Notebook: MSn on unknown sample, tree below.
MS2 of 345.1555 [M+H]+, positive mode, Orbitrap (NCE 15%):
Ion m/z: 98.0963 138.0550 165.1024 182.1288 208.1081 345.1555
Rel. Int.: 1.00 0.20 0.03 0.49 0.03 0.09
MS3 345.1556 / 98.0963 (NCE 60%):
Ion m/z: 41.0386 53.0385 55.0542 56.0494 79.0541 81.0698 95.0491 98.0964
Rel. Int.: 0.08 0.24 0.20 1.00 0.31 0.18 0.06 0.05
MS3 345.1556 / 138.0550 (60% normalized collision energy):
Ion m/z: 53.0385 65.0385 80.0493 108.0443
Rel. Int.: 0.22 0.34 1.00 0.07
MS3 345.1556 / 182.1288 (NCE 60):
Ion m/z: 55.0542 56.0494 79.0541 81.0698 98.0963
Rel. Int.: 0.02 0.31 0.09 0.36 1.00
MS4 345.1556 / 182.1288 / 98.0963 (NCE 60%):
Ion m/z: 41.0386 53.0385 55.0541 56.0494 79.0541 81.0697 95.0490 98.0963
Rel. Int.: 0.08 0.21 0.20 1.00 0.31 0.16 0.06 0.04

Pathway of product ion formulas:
C17H21N4O4+, minus C11H9N3O4 gives C6H12N+
C17H21N4O4+, minus C10H13N3O2 gives C7H8NO2+
C17H21N4O4+, minus C8H5NO3 gives C9H16N3O+, minus C3H4N2O gives C6H12N+
- What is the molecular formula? C17H20N4O4
- Structure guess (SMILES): Cc1noc(C2(NC(=O)Nc3ccc4c(c3)OCO4)CCCCC2)n1
